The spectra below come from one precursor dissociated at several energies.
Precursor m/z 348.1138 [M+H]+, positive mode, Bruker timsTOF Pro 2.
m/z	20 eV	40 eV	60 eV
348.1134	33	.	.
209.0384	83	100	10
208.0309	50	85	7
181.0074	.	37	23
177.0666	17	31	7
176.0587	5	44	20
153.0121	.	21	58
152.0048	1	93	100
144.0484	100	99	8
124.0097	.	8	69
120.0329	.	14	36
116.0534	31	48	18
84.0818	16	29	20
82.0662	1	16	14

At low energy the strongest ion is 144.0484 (C6H10NOS+), but at high energy 152.0048 (C4H2N5S+) outgrows it.
- Formula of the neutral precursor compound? C15H17N5O3S
- SMILES: O=C1NCCCCC1Sc1nnnn1-c1ccc2c(c1)OCCO2
